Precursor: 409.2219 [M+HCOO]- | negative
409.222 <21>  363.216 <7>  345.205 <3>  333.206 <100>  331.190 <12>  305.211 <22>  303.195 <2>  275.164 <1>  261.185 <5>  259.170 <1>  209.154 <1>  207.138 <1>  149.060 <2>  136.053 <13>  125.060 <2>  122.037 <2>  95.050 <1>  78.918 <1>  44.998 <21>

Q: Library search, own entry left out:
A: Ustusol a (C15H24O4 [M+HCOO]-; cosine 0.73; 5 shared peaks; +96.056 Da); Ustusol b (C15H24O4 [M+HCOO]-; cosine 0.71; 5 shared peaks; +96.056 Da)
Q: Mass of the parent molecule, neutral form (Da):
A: 364.2250
Q: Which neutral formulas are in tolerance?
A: C14H29FN6O4 (+0.7 ppm), C19H31F3O3 (+3.2 ppm), C21H32O5 (-3.5 ppm), C17H28N6O3 (+3.9 ppm); 12 CHNOPSFCl formulas within 5 ppm
Q: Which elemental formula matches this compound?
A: C21H32O5
Q: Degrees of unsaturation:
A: 6
Q: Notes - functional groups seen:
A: ketone; alcohol; steroid-type tetracycle
Q: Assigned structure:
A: CC12CCC(O)CC1CCC1C2C(=O)CC2(C)C1CCC2(O)C(=O)CO
Q: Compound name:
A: Tetrahydrocortisone
Q: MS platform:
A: Orbitrap ID-X, MSn scans merged into one pseudo-MS2
Q: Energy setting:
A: NCE 20/30/40/60 merged
